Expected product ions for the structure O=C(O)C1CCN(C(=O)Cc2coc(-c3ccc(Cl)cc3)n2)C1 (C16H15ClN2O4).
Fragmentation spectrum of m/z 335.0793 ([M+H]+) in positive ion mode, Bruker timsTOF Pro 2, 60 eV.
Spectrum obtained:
|mz|Height|annotation|
|---:|---:|---:|
|164.027|11|C9H7ClN+|
|138.997|30||
|137.016|100||
|111.000|40|C6H4Cl+|
|102.047|37||
|101.039|18||
|98.061|14|C5H8NO+|
|75.023|6|C6H3+|
|70.066|5|C4H8N+|
